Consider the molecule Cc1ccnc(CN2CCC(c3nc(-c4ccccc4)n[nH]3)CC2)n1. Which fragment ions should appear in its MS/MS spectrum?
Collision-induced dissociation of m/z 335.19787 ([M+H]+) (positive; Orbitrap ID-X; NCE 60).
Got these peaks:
70.06512 348
94.06510 116
95.06037 202
96.08079 713
105.06965 167
188.11842 291
198.10271 999
241.14518 237
